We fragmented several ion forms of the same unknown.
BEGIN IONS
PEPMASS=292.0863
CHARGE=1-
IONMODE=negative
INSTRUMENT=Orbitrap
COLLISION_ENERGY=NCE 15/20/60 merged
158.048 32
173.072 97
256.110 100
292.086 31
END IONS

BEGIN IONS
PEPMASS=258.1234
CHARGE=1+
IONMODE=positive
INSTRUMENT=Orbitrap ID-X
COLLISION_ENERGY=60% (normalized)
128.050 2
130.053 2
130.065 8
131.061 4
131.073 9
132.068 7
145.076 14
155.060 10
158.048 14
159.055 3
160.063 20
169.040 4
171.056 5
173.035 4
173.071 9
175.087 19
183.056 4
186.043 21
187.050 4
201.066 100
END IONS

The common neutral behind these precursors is 257.1169 from 292.0863 as [M+Cl]-; 257.1161 from 258.1234 as [M+H]+.
FORMULA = C14H15N3O2
FRAGMENTS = from the [M+H]+ precursor, 201.066 C11H9N2O2+; 186.043 C10H6N2O2+; 175.087 C10H11N2O+; 160.063 C9H8N2O+; 158.048 C9H6N2O+
SMILES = Cn1c(=O)ccc2ccc(NC(=O)NC3CC3)cc21
